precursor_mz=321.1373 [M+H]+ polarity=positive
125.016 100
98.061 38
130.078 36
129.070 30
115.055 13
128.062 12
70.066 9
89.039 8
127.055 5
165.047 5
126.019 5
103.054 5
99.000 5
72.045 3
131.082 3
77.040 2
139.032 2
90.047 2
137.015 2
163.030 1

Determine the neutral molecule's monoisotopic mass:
320.1292
Candidate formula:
C17H21ClN2O2
Anyone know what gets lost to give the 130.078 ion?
C7H12ClN2O2
Hallmark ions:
125.016 = chlorobenzyl
Give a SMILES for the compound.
N1(C(=O)CC2CCCC(=O)N2)CC(Cc2ccccc2Cl)C1
Instrument:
Bruker timsTOF Pro 2
CE:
60 eV
Collision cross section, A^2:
181.6
